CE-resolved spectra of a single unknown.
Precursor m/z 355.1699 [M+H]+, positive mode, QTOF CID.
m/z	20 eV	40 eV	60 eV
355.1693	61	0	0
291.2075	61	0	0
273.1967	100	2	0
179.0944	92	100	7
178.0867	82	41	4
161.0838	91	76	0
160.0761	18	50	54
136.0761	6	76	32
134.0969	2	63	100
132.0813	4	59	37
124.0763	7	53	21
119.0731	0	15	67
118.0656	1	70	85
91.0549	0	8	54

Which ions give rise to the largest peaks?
179.0944 C10H13NO2+, 178.0867 C10H12NO2+, 161.0838 C10H11NO+, 160.0761 C10H10NO+, 136.0761 C8H10NO+, 134.0969 C9H12N+, 132.0813 C9H10N+, 119.0731 C8H9N+
Formula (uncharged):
C17H26N2O4S
Annotation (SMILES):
CCC1CCN(S(=O)(=O)N(C)c2cccc(CCC(=O)O)c2)CC1
